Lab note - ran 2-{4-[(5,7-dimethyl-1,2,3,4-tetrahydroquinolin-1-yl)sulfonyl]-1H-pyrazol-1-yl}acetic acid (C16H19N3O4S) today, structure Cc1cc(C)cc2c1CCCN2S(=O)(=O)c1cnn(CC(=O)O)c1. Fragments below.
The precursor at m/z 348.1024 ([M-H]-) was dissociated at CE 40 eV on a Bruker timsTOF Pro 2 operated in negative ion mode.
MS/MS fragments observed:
79.031 21 C4H3N2-
81.047 20 C4H5N2-
117.997 11 C3H4NO2S-
142.992 100 C4H3N2O2S-
144.082 4 C10H10N-
145.008 46 C4H5N2O2S-
156.081 10
160.113 16 C11H14N-
184.113 3
211.125 3
213.140 5
Collision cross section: 176.5
